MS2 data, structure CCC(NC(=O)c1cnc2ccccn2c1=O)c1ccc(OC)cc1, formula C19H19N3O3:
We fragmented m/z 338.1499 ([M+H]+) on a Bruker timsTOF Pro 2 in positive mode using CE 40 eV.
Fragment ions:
moz = [78.034, 91.055, 105.045, 109.065, 121.065, 135.044, 147.056, 149.097, 164.108, 173.035, 175.050]
rel = [8, 9, 11, 3, 100, 9, 13, 47, 9, 14, 4]
assignment = ["", "C7H7+", "", "C7H9O+", "C8H9O+", "", "C8H7N2O+", "C10H13O+", "C10H14NO+", "C9H5N2O2+", "C9H7N2O2+"]
CCS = 191.5
